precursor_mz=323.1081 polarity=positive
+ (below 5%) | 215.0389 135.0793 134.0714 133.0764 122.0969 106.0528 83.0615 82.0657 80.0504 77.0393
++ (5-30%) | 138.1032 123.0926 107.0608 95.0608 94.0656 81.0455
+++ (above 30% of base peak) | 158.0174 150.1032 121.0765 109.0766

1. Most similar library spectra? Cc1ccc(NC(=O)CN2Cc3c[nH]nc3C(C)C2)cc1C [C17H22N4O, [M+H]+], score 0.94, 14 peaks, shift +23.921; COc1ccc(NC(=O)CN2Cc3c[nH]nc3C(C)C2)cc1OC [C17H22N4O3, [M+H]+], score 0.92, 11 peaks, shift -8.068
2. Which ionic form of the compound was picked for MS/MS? [M+H]+
3. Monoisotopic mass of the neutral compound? 322.0997
4. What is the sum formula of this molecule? C15H16ClFN4O
5. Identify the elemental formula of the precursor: C15H17ClFN4O+
6. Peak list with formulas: 158.0174 C7H6ClFN+; 121.0765 C7H9N2+; 109.0766 C6H9N2+; 107.0608 C6H7N2+; 95.0608 C5H7N2+; 94.0656 C6H8N+
7. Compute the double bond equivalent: 9
8. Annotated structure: CC1CN(CC(=O)Nc2ccc(Cl)c(F)c2)Cc2c[nH]nc21
9. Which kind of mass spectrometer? Bruker timsTOF Pro 2
10. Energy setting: 40 eV
